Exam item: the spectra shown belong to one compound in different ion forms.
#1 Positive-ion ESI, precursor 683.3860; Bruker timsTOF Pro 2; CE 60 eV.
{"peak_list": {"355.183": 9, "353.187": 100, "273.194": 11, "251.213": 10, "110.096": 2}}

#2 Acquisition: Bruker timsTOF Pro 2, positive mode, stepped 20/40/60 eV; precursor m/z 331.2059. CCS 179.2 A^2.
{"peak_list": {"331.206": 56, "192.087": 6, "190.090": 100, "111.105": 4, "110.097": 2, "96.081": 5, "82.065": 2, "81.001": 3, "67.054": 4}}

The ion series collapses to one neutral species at 330.1984 from 683.3860 as [2M+Na]+, 330.1986 from 331.2059 as [M+H]+.
Assigned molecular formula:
C16H30N2O3S
Fragmentation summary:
from the [M+H]+ precursor, 190.090 C8H16NO2S+; 111.105 C7H13N+; 96.081 C6H10N+; 81.001 CH5O2S+; 67.054 C5H7+
Canonical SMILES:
C(=O)(CN(C)C1CCCC1S(C)(=O)=O)N1CC(C)CC(C)C1
Title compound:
1-(3,5-dimethylpiperidin-1-yl)-2-[(2-methanesulfonylcyclopentyl)(methyl)amino]ethan-1-one
